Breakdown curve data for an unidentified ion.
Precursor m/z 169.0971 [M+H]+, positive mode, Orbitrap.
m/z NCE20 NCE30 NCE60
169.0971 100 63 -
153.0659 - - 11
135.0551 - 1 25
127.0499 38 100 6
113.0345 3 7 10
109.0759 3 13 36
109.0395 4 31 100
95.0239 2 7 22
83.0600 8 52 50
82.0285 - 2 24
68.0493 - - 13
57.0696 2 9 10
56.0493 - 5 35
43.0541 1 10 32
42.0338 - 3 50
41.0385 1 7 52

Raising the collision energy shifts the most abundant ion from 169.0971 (C8H13N2O2+) to 109.0395 (C5H5N2O+).
formula: C8H12N2O2
smiles: CC(C)c1nn(C)cc1C(=O)O
name: 1-methyl-3-(propan-2-yl)-1H-pyrazole-4-carboxylic acid
